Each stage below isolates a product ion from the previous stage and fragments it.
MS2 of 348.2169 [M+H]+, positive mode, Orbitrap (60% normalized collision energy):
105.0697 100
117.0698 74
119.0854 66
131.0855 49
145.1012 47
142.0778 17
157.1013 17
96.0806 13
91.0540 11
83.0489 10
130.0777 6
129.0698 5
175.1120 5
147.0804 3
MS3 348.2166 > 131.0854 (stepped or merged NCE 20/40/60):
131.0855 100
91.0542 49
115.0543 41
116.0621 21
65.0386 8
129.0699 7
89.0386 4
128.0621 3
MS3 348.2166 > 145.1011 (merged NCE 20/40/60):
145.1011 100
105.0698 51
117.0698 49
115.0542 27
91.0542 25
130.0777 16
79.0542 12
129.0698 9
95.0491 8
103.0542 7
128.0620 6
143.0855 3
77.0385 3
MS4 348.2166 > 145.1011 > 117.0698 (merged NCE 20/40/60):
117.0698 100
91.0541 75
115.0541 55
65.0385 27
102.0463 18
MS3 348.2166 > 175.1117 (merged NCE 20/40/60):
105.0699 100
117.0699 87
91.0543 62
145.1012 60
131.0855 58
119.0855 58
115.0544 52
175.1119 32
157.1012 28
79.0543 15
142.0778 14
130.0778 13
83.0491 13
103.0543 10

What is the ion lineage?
C20H30NO4+ -(C10H19NO4)-> C10H11+
C20H30NO4+ -(C9H17NO4)-> C11H13+ -(C2H4)-> C9H9+
C20H30NO4+ -(C8H15NO3)-> C12H15O+
{"formula": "C20H29NO4", "smiles": "COCC1(O)CCN(C(=O)C2(c3ccc(C)cc3)CCOCC2)CC1"}
